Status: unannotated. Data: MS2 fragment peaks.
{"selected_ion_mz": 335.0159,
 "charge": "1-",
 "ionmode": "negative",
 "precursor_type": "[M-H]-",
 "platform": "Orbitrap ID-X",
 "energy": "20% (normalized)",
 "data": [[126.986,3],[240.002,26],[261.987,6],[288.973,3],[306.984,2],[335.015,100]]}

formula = C14H12N2O4S2
groups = ester, amide, nitrile, thioether, furan, thiophene
smiles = CCOC(=O)c1sc(NC(=O)c2ccco2)c(SC#N)c1C
